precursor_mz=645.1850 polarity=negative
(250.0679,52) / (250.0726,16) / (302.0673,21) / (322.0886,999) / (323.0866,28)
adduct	[2M-H]-
formula	C16H15F2NO4
fragments	250.0679 C13H10F2NO2-
smiles	Cc1occc1C(=O)N(CCC(=O)O)Cc1cccc(F)c1F
instrument	Bruker timsTOF Pro 2
collision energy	20 eV
ccs	241.8
